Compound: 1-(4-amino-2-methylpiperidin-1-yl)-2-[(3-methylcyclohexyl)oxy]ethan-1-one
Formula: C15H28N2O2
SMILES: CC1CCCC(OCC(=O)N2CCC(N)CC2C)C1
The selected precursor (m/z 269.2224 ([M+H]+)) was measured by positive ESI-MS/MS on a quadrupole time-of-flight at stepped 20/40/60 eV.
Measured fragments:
97.1015 / 0.08, 98.0969 / 0.47, 156.1022 / 0.43, 173.1292 / 1.00, 269.2227 / 0.24
CCS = 170.9
